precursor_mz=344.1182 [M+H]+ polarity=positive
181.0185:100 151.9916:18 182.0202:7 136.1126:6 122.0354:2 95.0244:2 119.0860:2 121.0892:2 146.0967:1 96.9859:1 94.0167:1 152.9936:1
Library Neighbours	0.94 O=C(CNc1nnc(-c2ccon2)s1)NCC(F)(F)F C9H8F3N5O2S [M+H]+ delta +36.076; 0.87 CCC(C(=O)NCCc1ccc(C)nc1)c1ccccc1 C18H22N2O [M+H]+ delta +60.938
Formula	C16H17N5O2S
Groups	amide, benzene ring
Smiles	Cc1cc(C)c(NC(=O)CNc2nnc(-c3ccon3)s2)c(C)c1
Instrument	Bruker timsTOF Pro 2
Collision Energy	40 eV
Ccs	184.8
